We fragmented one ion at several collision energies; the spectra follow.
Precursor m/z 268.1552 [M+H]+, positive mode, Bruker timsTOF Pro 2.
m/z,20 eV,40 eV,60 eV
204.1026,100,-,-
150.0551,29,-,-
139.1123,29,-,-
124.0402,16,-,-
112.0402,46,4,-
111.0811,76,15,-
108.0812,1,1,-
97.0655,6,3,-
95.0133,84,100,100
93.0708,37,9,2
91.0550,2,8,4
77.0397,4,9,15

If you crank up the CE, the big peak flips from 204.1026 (C12H14NO2+) to 95.0133 (C5H3O2+).
1. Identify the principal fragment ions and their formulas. 204.1026 C12H14NO2+; 150.0551 C8H8NO2+; 139.1123 C9H15O+; 124.0402 C6H6NO2+; 112.0402 C5H6NO2+; 111.0811 C7H11O+; 95.0133 C5H3O2+; 93.0708 C7H9+
2. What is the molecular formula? C14H21NO4
3. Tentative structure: CCOC1CC(O)(CNC(=O)c2ccco2)C1(C)C
